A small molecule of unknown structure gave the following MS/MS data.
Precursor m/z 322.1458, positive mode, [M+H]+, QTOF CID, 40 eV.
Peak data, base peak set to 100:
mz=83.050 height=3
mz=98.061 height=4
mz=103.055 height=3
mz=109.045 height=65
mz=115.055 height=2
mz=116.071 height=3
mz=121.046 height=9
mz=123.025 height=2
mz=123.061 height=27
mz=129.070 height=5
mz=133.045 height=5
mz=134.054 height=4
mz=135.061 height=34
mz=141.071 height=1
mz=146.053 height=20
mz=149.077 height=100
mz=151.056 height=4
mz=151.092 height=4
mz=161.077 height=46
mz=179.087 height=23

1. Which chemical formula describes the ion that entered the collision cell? C17H21FNO4+
2. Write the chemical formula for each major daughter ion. 161.077 C11H10F+, 149.077 C10H10F+, 109.045 C7H6F+
3. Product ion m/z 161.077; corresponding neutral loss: C6H11NO4
4. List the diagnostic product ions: 109.045 = fluorobenzyl
5. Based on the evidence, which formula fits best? C17H20FNO4
6. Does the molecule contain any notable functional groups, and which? carboxylic acid; amide; benzene ring; pyrrolidine; aryl fluoride
7. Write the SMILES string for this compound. O=C(O)C1CCN(C(=O)C2(c3cccc(F)c3)CCOCC2)C1
8. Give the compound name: 1-[4-(3-fluorophenyl)oxane-4-carbonyl]pyrrolidine-3-carboxylic acid
